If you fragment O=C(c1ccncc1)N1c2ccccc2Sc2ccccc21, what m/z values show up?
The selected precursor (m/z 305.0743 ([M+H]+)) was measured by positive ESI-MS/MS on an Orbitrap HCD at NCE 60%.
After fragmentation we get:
intense, above 30% of base peak: 79.0414 [C5H5N+], 198.0372 [C12H8NS+], 199.0450 [C12H9NS+] | moderate, 5-30%: 167.0729 [C12H9N+] | faint, below 5%: 78.0336 [C5H4N+]
